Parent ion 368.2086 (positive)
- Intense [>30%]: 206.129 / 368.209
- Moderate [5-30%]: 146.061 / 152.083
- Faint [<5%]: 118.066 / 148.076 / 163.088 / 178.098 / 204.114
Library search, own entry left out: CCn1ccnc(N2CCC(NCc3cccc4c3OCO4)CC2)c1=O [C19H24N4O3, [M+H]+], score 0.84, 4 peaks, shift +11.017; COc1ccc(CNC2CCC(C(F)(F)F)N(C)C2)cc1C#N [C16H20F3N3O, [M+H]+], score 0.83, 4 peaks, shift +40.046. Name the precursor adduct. [M+H]+. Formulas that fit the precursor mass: C20H25N5O2 (+1.4 ppm), C15H26ClN9 (+3.7 ppm), C14H27F2N5O4 (-4.9 ppm), C16H31ClFN3O3 (-6.7 ppm); 35 CHNOPSFCl formulas within 10 ppm. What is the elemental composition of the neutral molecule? C20H25N5O2. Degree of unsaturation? 11. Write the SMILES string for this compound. CCn1ccnc(N2CCC(NC(=O)c3cccnc3C3CC3)CC2)c1=O. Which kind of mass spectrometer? Bruker timsTOF Pro 2. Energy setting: 20 eV. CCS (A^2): 190.7.
